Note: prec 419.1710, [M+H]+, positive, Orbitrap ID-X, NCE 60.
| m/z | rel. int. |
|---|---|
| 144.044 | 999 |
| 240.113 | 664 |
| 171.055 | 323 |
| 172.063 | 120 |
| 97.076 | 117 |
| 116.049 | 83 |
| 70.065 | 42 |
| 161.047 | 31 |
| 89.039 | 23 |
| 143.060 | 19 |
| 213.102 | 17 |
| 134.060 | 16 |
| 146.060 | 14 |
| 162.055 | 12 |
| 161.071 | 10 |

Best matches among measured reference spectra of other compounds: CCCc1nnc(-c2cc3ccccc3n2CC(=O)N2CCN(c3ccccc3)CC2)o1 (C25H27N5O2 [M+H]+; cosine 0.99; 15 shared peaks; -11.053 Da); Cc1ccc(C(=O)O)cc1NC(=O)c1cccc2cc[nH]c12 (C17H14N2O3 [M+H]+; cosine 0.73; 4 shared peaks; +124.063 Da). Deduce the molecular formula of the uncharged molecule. C23H22N4O4. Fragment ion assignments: 240.113 C14H14N3O+; 172.063 C10H8N2O+; 171.055 C10H7N2O+; 144.044 C9H6NO+; 116.049 C8H6N+. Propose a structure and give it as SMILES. CCCc1nnc(-c2cc3ccccc3n2CC(=O)Nc2ccc3c(c2)OCCO3)o1.
